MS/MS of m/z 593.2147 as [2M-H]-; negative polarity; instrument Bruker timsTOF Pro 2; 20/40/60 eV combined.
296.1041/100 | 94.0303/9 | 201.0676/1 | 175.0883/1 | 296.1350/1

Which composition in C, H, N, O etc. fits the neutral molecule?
C16H15N3O3
How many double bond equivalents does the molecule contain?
11
SMILES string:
O=C(Nc1cccc(N2CCCC2=O)c1)c1ccc(O)nc1
